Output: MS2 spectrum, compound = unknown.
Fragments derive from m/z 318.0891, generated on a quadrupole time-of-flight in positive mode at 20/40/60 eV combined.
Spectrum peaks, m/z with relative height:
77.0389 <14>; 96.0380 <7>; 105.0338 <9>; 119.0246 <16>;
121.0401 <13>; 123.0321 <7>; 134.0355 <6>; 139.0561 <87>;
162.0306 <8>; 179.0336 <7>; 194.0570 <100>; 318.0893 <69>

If [M+H]+ is correct, the neutral compound is 318.0891 - 1.0073 = 317.0818 Da.
Of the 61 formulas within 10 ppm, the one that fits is C15H12FN3O4 (+2.0 ppm, RDBE 11).
Which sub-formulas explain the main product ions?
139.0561 C8H8FO+, loss of C7H5N3O3
119.0246 C6H3N2O+, loss of C9H10FNO3
105.0338 C7H5O+, loss of C8H8FN3O3
77.0389 C6H5+, loss of C9H8FN3O4; phenyl
Bond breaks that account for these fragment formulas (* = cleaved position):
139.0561 *Cc1ccc(OC)c(F)c1
105.0338 *c1ccc(OC)c(*)c1
The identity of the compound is COc1ccc(COC(=O)c2ccc3n[nH]c(=O)n3c2)cc1F, formula C15H12FN3O4.
